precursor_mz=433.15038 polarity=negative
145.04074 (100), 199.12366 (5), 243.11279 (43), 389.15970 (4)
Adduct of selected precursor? [M-H]-. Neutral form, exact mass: 434.1590. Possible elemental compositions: C26H27ClN2S (-1.6 ppm), C23H22N4O5 (-3.1 ppm), C11H19F5N10O3 (+3.4 ppm); 106 CHNOPSFCl formulas within 5 ppm. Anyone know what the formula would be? C23H22N4O5. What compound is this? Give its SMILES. CC1(C)NC2N(C1=O)c1ccccc1C2(O)CC(C(=O)O)n1cnc2ccccc2c1=O. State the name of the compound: Tryptoquivaline Q. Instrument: Orbitrap ID-X. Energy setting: 30% (normalized).
